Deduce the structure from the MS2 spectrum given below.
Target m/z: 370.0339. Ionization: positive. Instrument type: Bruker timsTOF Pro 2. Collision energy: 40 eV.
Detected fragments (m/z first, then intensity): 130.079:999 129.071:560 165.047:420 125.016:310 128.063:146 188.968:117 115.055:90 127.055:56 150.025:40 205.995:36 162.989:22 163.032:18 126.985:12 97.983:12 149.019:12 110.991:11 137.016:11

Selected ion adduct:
[M+H]+
Formula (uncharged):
C16H16ClNO3S2
Q: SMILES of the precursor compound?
CS(=O)(=O)c1ccc(C(=O)NC2CC(c3cccc(Cl)c3)C2)s1
